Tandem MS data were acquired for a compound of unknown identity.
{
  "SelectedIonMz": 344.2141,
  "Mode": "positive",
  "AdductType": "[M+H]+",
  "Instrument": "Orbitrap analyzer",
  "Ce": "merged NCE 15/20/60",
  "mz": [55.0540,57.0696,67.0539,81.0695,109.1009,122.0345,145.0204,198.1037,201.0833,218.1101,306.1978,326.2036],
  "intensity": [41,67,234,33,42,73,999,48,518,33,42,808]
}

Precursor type [M+H]+; M(neutral) = 344.2141 - 1.0073 = 343.2068 Da.
Filtering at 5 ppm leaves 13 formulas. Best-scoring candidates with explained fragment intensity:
C17H27F2N3O2 -0.9 ppm, 100%
C18H31FNO2P -2.4 ppm, 64%
C19H31ClFNO -2.9 ppm, 62%
C12H25N9O3 -3.5 ppm, 64%
Flag: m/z 145.0204 has no C12H25N9O3-derived formula; C17H27F2N3O2 gives C5H3F2N2O+.
The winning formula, C17H27F2N3O2, shows a -0.9 ppm deviation and RDBE 5.
Interpretation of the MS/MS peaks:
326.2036 C17H26F2N3O+, loss of water (H2O)
306.1978 C17H25FN3O+, loss of FH3O
201.0833 C9H11F2N2O+, loss of C8H17NO
198.1037 C9H13FN3O+, loss of C8H15FO
145.0204 C5H3F2N2O+, loss of C12H25NO
109.1009 C8H13+, loss of C9H15F2N3O2
67.0539 C5H7+, loss of C12H21F2N3O2
57.0696 C4H9+, loss of C13H19F2N3O2; butyl cation
55.0540 C4H7+, loss of C13H21F2N3O2
Substructure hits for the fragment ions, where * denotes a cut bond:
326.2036 *C1(CNC(=O)c2cnn(CC(C)C)c2C(F)F)CCCCCC1
201.0833 *C(=O)c1cnn(CC(C)C)c1C(F)F
145.0204 *C(=O)c1cnn(*)c1C(F)F
109.1009 *CC1(*)CCCCCC1
Pretty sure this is CC(C)Cn1ncc(C(=O)NCC2(O)CCCCCC2)c1C(F)F - formula checks out as C17H27F2N3O2.
